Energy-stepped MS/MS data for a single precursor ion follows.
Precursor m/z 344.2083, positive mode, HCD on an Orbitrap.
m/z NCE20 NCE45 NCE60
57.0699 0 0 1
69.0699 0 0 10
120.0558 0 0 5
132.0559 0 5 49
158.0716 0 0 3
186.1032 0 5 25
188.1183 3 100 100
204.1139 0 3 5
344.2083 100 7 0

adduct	[M+H]+
formula	C18H25N5O2
smiles	CCCCN(C)C(=O)c1nc(-c2ccnc(N3CCCCC3)c2)no1
name	N-BUTYL-N-METHYL-3-[2-(PIPERIDIN-1-YL)PYRIDIN-4-YL]-1,2,4-OXADIAZOLE-5-CARBOXAMIDE
